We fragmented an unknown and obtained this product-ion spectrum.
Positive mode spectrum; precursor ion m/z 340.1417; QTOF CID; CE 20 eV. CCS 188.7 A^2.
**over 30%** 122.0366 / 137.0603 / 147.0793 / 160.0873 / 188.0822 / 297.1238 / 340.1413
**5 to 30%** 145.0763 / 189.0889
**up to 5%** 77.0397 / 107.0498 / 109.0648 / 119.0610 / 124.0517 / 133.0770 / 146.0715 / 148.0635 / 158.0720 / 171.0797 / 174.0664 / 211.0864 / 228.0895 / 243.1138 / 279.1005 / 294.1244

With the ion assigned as [M+H]+, the free molecule has mass 340.1417 - 1.0073 = 339.1344.
Considering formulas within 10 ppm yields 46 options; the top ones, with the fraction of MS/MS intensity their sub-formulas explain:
C14H18FN5O4 +0.4 ppm, 99%
C15H22N3O4P -1.1 ppm, 100%
C17H17N5O3 +3.8 ppm, 100%
C11H18N9O2P +6.8 ppm, 100%
C12H15F2N9O -6.9 ppm, 100%
Equal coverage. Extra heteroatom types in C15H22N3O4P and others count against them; C17H17N5O3 stands (+3.8 ppm, RDBE 12).
Annotated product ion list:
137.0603 C8H9O2+, loss of C9H9N5O
107.0498 C7H7O+, loss of C10H11N5O2
Q: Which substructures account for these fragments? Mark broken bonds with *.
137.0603 *COc1ccccc1OC
107.0498 *c1ccccc1OC
The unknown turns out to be 2-(2-methoxyphenoxy)-N-[3-(5-methyl-1H-1,2,3,4-tetrazol-1-yl)phenyl]acetamide; its formula is C17H17N5O3 and its SMILES is COc1ccccc1OCC(=O)Nc1cccc(-n2nnnc2C)c1.
